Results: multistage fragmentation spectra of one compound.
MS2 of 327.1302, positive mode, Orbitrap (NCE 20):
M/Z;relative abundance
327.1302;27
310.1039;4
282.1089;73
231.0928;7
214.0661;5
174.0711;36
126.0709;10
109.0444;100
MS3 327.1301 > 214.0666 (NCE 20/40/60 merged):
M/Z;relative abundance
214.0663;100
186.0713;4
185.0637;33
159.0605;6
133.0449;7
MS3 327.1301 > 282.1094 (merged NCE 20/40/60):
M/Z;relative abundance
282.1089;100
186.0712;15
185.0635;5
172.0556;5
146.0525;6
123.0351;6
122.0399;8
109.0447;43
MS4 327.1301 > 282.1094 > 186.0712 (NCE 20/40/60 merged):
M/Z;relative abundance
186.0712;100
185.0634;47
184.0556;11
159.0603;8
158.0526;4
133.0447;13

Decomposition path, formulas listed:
C19H17F2N2O+ -(C6H8FN)-> C13H9FNO+
C19H17F2N2O+ -(CH3NO)-> C18H14F2N+ -(C6H5F)-> C12H9FN+
Fragmented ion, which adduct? [M+H]+. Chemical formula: C19H16F2N2O. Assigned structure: O=C(Cc1cccn1-c1ccc(F)cc1)NCc1ccc(F)cc1. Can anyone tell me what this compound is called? 2-[1-(4-FLUOROPHENYL)-1H-PYRROL-2-YL]-N-[(4-FLUOROPHENYL)METHYL]ACETAMIDE.
